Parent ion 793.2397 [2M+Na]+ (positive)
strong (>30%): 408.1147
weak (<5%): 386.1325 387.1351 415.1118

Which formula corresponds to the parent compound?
C17H18F3N3O4
Elemental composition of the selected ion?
C34H36F6N6NaO8+
Which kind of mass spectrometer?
Bruker timsTOF Pro 2
Which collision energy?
20 eV
CCS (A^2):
256.1
